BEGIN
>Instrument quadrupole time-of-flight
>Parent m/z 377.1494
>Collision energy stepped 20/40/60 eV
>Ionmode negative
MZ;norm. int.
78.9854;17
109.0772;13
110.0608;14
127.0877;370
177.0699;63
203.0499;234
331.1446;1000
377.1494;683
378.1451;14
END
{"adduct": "[M+HCOO]-", "formula": "C13H24N4O4S", "smiles": "CS(=O)(=O)N1CCC(NC(=O)NC2CCCCNC2=O)CC1", "name": "3-(1-methanesulfonylpiperidin-4-yl)-1-(2-oxoazepan-3-yl)urea"}
